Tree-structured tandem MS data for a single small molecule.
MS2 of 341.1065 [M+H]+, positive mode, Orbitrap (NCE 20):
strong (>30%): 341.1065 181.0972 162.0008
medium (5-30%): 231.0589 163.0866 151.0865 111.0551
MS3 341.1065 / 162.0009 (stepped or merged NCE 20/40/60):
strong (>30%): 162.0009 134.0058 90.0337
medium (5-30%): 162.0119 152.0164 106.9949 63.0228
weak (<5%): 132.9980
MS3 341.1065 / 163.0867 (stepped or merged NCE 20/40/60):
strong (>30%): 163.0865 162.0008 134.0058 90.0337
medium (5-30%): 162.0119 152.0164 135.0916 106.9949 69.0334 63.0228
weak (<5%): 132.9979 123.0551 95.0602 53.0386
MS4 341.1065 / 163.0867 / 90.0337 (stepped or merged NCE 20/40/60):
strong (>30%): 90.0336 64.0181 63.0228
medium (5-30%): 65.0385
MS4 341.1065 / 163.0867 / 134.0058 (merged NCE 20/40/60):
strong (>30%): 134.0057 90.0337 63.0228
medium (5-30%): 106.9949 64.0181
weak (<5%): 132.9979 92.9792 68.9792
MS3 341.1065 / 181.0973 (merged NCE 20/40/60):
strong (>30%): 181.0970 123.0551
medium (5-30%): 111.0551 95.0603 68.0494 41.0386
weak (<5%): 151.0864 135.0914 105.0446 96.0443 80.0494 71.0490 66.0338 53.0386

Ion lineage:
C17H17N4O2S+, minus C9H13N3O gives C8H4NOS+
C17H17N4O2S+, minus C8H6N2OS gives C9H11N2O+
{"formula": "C17H16N4O2S", "smiles": "Cc1ccc(=O)n(CC2CN(C(=O)c3ccc4ncsc4c3)C2)n1"}
